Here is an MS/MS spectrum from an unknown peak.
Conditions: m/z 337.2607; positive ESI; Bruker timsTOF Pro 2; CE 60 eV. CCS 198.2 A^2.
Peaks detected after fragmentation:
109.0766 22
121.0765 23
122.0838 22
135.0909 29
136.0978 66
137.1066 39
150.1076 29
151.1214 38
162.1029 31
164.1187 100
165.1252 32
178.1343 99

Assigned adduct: [M+H]+. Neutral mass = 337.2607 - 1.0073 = 336.2534 Da.
Note: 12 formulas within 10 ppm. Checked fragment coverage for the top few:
C15H33FN4O3 -0.7 ppm, 18%
C16H37N2O3P -2.2 ppm, 62%
C18H32N4O2 +2.7 ppm, 75%
C17H37ClN2O2 -2.8 ppm, 38%
C23H32N2 -9.3 ppm, 25%
Result: C18H32N4O2 explains the most MS/MS signal at +2.7 ppm, RDBE 5.
Annotated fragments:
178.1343 C10H16N3+, loss of C8H17NO2
164.1187 C9H14N3+, loss of C9H19NO2
162.1029 C9H12N3+, loss of C9H21NO2
137.1066 C8H13N2+, loss of C10H20N2O2
135.0909 C8H11N2+, loss of C10H22N2O2
Pieces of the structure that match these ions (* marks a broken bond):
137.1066 *c1cc(C)nc(C(C)C)n1
135.0909 *c1cc(C)nc(C(C)C)n1
The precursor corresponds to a C18H32N4O2 species with structure Cc1cc(N2CCN(CC(O)COC(C)C)CC2)nc(C(C)C)n1.
